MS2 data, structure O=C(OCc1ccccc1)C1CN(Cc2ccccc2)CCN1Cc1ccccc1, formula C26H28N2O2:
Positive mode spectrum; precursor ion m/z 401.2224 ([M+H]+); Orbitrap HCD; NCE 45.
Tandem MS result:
strong (>30%): 91.0538 [C7H7+]
medium (5-30%): 146.0961 [C10H12N+] 174.1150 [C11H14N2+] 218.1050 [C12H14N2O2+] 265.1699 [C18H21N2+]
weak (<5%): 83.0600 175.1229 [C11H15N2+] 181.1009
